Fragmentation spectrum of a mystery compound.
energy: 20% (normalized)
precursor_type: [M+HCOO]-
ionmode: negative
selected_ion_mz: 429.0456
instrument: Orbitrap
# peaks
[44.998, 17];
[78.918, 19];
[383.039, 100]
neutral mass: 384.0473
fragments: 383.039 C19H16BrN2O2-
formula: C19H17BrN2O2
smiles: O=C(Nc1cc2c3c(c1)CCC(=O)N3CCC2)c1ccccc1Br
